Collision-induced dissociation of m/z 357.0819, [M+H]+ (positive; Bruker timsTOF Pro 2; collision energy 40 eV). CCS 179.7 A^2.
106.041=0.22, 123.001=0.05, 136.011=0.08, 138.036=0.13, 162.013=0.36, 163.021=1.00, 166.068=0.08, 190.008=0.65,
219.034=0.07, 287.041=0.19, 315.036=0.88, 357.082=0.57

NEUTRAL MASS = 356.0743
CANDIDATE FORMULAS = C17H13FN4O2S (+0.8 ppm), C16H12N4O6 (-3.0 ppm), C9H18ClFN8S2 (-6.2 ppm); 137 CHNOPSFCl formulas within 10 ppm
FORMULA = C17H13FN4O2S
SMILES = CC1CN(C(=O)c2cnc(-c3ncccn3)s2)c2cccc(F)c2O1
NAME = 8-fluoro-2-methyl-4-[2-(pyrimidin-2-yl)-1,3-thiazole-5-carbonyl]-3,4-dihydro-2H-1,4-benzoxazine
